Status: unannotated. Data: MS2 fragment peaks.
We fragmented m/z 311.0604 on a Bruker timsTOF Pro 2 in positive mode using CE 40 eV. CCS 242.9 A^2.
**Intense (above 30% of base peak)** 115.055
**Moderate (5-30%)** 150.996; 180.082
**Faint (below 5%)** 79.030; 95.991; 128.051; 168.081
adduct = [M+H]+
neutral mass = 310.0524
precursor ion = C15H11N4O2S+
fragments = 115.055 C9H7+
formula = C15H10N4O2S
rdbe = 13
groups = ester; benzene ring; thiophene; alkyne
smiles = O=C(OCC#Cc1ccccc1)c1sccc1-n1cnnn1
name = 3-phenylprop-2-yn-1-yl 3-(1H-1,2,3,4-tetrazol-1-yl)thiophene-2-carboxylate
